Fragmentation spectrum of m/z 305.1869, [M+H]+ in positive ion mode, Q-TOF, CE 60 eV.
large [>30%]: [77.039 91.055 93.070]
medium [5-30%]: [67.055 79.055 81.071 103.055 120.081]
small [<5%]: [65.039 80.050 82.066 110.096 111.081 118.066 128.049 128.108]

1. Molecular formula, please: C17H24N2O3
2. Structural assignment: COC(CNC(=O)N1C2CCC1C(CO)C2)c1ccccc1
3. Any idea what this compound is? 2-(hydroxymethyl)-N-(2-methoxy-2-phenylethyl)-7-azabicyclo[2.2.1]heptane-7-carboxamide
